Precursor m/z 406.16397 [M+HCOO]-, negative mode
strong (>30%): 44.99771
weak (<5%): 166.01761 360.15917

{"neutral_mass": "361.1669", "candidate_formulas": "C12H25F2N3O7 (-0.8 ppm), C14H29ClFNO6 (-2.7 ppm), C19H27N3S2 (+3.1 ppm), C18H24ClN5O (-3.2 ppm), C10H26Cl2FN9 (-4.0 ppm); 34 CHNOPSFCl formulas within 5 ppm", "formula": "C18H24ClN5O", "precursor_ion": "C19H25ClN5O3-", "fragments": "166.01761 C7H5ClN3-", "smiles": "C(CNC(=O)N1CC(C2CCCCC2)C1)c1cnc2c(Cl)cnn2c1", "instrument": "Orbitrap ID-X, MSn scans merged into one pseudo-MS2", "collision_energy": "stepped or merged NCE 15/20/40/60"}
